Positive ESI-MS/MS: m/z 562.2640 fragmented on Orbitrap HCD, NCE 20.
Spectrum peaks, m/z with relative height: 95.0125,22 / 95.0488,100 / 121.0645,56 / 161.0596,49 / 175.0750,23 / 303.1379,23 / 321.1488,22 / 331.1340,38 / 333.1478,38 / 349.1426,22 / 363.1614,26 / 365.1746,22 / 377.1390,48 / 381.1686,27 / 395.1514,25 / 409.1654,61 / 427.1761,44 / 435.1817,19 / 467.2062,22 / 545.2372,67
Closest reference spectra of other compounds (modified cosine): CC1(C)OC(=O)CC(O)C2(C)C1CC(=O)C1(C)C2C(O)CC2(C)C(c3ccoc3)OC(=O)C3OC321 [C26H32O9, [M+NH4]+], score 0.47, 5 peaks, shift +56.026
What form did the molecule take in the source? [M+NH4]+
So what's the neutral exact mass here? 544.2308
Formula: C29H36O10
Which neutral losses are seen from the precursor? H3N (ammonia from the adduct) to 545.2372
Which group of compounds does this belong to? Steroid lactones
Functional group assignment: ester; lactone; alcohol; methoxy; furan; epoxide
Inferred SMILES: COC(=O)C=CC12COC(C)(C)C1C(O)C(OC(C)=O)C1(C)C2CCC2(C)C(c3ccoc3)OC(=O)C3OC321
